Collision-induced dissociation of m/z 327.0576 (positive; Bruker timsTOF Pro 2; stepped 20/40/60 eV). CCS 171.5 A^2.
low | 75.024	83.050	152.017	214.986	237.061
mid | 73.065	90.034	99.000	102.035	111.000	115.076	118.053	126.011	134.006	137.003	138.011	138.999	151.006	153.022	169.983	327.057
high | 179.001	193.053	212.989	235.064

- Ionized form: [M+H]+
- Which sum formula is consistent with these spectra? C14H15ClN2O3S
- Any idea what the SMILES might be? COC(=O)C(Sc1nnc(-c2ccccc2Cl)o1)C(C)C
